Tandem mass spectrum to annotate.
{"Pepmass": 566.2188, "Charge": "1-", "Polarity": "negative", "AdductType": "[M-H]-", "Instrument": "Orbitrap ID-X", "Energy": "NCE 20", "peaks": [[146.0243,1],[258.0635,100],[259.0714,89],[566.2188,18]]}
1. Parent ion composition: C32H29FN5O4-
2. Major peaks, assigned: 259.0714 C13H11N2O4-
3. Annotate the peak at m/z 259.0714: C13H11N2O4-
4. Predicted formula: C32H30FN5O4
5. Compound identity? Mezigdomide
6. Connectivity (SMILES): N#Cc1ccc(N2CCN(Cc3ccc(COc4cccc5c4CN(C4CCC(=O)NC4=O)C5=O)cc3)CC2)c(F)c1
